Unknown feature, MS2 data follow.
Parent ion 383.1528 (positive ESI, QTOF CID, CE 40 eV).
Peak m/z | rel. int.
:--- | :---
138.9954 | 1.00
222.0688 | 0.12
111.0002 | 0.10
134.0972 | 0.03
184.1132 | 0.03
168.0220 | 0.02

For [M+H]+ the neutral molecule weighs 383.1528 - 1.0073 = 382.1455.
Taking C22H23ClN2O2 from the 111 candidates at 10 ppm (+1.9 ppm error, RDBE 12).
Taking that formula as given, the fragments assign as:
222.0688 C12H13ClNO+, loss of C10H11NO
138.9954 C7H4ClO+, loss of C15H20N2O
134.0972 C9H12N+, loss of C13H12ClNO2
111.0002 C6H4Cl+, loss of C16H20N2O2
Portions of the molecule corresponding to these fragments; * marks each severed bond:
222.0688 *C1CCN(C(=O)c2ccc(Cl)cc2)CC1
138.9954 *C(=O)c1ccc(Cl)cc1
134.0972 *Nc1ccc2c(c1)CCC2
111.0002 *c1ccc(Cl)cc1
It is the C22H23ClN2O2 compound drawn as O=C(Nc1ccc2c(c1)CCC2)C1CCN(C(=O)c2ccc(Cl)cc2)CC1.
